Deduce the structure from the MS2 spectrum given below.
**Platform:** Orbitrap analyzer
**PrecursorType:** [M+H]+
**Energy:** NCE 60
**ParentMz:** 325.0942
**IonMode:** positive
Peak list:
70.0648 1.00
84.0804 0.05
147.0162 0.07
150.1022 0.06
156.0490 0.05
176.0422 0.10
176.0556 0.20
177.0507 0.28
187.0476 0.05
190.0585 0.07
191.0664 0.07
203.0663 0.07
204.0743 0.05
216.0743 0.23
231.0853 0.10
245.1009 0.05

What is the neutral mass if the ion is [M+H]+? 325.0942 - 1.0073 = 324.0869 Da.
Of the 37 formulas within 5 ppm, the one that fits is C11H15F3N4O2S (+0.4 ppm, RDBE 5).
Explained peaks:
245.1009 C10H12F3N4+, loss of CH4O2S
231.0853 C9H10F3N4+, loss of C2H6O2S
216.0743 C9H9F3N3+, loss of C2H7NO2S
204.0743 C8H9F3N3+, loss of C3H7NO2S
190.0585 C7H7F3N3+, loss of C4H9NO2S
176.0422 C6H5F3N3+, loss of C5H11NO2S
150.1022 C8H12N3+, loss of C3H4F3NO2S
147.0162 C5H2F3N2+, loss of C6H14N2O2S
70.0648 C4H8N+, loss of C7H8F3N3O2S; pyrrolinium (proline/pyrrolidine immonium)
Pretty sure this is N-methyl-N-{1-[6-(trifluoromethyl)pyrimidin-4-yl]pyrrolidin-3-yl}methanesulfonamide, C11H15F3N4O2S, SMILES CN(C1CCN(c2cc(C(F)(F)F)ncn2)C1)S(C)(=O)=O.
